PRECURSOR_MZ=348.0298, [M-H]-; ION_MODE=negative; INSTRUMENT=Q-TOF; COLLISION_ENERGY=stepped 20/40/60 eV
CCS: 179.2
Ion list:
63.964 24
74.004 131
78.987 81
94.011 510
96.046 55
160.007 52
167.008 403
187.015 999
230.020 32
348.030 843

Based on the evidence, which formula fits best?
C12H13F2N3O3S2
Annotation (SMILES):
Cn1nc(C(F)F)c2cc(C(=O)NC3CCS(=O)(=O)C3)sc21
